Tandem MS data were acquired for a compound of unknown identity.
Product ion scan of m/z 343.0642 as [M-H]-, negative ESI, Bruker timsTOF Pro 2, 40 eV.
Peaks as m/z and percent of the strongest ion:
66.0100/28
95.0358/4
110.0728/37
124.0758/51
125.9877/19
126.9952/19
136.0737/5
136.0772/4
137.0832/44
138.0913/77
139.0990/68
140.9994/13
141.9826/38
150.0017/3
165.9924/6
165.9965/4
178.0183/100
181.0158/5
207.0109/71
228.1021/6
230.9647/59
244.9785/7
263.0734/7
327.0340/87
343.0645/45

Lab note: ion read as [M-H]-, so M = 343.0642 + 1.0073 = 344.0715 Da.
117 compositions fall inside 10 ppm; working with C13H17ClN4O3S (+1.4 ppm; RDBE 7).
Observed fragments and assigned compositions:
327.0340 C12H12ClN4O3S-, loss of CH4
165.9965 C7H4NO2S-, loss of C6H12ClN3O
139.0990 C6H11N4-, loss of C7H5ClO3S
137.0832 C6H9N4-, loss of C7H7ClO3S
126.9952 C6H4ClO-, loss of C7H12N4O2S
110.0728 C5H8N3-, loss of C8H8ClNO3S
95.0358 C3H3N4-, loss of C10H13ClO3S
Solution: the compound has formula C13H17ClN4O3S and SMILES COc1cc(Cl)ccc1S(=O)(=O)Nc1nc(C(C)C)nn1C.
